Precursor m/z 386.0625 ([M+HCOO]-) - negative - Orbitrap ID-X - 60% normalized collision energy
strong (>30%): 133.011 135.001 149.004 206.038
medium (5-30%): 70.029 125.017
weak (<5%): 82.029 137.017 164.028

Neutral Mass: 341.0657
Precursor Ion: C18H16N3O3S2-
Formula: C17H15N3OS2
Rdbe: 12
Name: 2-(1-benzothiophen-2-yl)-1-({[1,3]thiazolo[4,5-c]pyridin-2-yl}amino)propan-2-ol
Smiles: CC(O)(CNc1nc2cnccc2s1)c1cc2ccccc2s1
